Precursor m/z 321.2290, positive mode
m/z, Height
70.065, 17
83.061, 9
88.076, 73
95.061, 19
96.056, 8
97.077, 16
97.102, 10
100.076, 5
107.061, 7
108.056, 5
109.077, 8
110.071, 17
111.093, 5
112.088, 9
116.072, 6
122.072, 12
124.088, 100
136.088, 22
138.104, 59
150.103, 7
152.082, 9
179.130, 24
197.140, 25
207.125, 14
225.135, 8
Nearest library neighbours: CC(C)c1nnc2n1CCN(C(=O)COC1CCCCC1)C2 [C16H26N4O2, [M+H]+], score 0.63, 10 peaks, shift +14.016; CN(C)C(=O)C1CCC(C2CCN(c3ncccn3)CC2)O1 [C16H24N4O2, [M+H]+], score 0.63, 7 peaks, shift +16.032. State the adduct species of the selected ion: [M+H]+. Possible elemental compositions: C10H28N10S (-0.6 ppm), C17H28N4O2 (+1.6 ppm), C15H27F3N4 (+9.2 ppm), C17H33FO2S (+10.0 ppm); 14 CHNOPSFCl formulas within 10 ppm. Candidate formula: C17H28N4O2. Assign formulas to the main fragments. 197.140 C9H17N4O+, 179.130 C9H15N4+, 138.104 C7H12N3+, 124.088 C6H10N3+, 88.076 C4H10NO+. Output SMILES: n1cc(N2CCN(CCOC3CCCCCC3)CC2=O)cn1C. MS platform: Bruker timsTOF Pro 2. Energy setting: 40 eV. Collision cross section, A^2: 186.6.
